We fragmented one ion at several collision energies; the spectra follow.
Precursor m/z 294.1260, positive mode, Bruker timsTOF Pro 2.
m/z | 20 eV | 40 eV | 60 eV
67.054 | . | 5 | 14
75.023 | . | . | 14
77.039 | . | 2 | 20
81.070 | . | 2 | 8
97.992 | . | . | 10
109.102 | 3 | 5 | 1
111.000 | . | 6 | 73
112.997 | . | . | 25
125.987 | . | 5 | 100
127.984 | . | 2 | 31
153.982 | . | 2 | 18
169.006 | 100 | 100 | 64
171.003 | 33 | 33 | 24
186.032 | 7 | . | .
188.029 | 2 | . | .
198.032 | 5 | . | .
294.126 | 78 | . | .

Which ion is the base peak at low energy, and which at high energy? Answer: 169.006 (C8H6ClO2+) and 125.987 (C6H3ClO+), respectively.
1. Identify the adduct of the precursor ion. [M+H-H2O]+
2. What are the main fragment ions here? 169.006 C8H6ClO2+; 153.982 C7H3ClO2+; 125.987 C6H3ClO+; 111.000 C6H4Cl+; 97.992 C5H3Cl+; 77.039 C6H5+; 75.023 C6H3+; 67.054 C5H7+
3. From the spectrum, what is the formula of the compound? C16H22ClNO3
4. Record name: 4-chloro-N-[(1-hydroxycycloheptyl)methyl]-2-methoxybenzamide
5. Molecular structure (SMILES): N(CC1(O)CCCCCC1)C(=O)c1ccc(Cl)cc1OC
